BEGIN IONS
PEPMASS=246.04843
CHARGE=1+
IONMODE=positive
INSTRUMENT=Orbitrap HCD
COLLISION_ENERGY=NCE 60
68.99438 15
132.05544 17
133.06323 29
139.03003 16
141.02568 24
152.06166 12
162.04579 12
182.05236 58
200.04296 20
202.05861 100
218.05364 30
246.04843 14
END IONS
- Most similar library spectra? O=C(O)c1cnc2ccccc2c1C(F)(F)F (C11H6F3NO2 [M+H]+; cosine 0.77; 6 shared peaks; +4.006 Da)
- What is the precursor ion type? [M+H]+
- Neutral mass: 245.0412
- Possible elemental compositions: C9H6F3N3O2 (-0.2 ppm), C11H10ClF2NO (-3.0 ppm), C6H7F4N3O3 (-4.9 ppm); 13 CHNOPSFCl formulas within 5 ppm
- Identify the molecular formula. C9H6F3N3O2
- Main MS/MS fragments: 218.05364 C8H7F3N3O+, 202.05861 C8H7F3N3+, 200.04296 C8H5F3N3+, 182.05236 C8H6F2N3+, 133.06323 C7H7N3+
- Structure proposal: n1c(C(F)(F)F)n(C)c2c(C(=O)O)cncc12
